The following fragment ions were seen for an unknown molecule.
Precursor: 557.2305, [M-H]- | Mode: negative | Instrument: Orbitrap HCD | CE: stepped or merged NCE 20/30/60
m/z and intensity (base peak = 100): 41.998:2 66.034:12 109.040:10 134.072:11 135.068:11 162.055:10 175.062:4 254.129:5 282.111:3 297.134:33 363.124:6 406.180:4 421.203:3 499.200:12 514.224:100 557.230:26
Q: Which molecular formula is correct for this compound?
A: C30H31FN6O4
Q: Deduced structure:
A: COc1c(C)cc(NC(=O)c2nn(Cc3ccc(F)cc3)c3c2CN(C(=O)c2ccc[nH]2)CC3(C)C(N)=O)cc1C
